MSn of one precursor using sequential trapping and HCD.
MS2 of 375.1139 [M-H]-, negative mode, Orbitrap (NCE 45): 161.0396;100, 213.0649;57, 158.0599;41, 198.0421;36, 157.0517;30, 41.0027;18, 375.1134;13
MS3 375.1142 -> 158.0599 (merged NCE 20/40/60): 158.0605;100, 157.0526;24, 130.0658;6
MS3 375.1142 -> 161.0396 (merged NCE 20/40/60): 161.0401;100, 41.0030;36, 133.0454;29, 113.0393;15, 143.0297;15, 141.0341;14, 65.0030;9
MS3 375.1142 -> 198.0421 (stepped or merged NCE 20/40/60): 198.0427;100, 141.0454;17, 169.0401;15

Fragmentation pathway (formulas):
C22H16FN2O3- -(C12H8FNO2)-> C10H8NO-
C22H16FN2O3- -(C11H10FO)-> C11H6N2O2-
What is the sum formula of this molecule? C22H17FN2O3
Structure, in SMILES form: CN(Cc1cc(=O)[nH]c2ccccc12)C(=O)c1ccc(-c2ccc(F)cc2)o1
